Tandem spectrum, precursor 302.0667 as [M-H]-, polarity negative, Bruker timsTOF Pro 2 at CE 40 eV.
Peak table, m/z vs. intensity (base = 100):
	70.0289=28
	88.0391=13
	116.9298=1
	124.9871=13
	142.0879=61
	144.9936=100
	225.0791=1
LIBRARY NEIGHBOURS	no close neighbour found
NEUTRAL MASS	303.0741
FORMULA	C13H15F2NO3S
RDBE	6
SMILES	c1(F)ccc(F)c(SCCC(=O)N(C)CCC(=O)O)c1
NAME	3-{3-[(2,5-difluorophenyl)sulfanyl]-N-methylpropanamido}propanoic acid
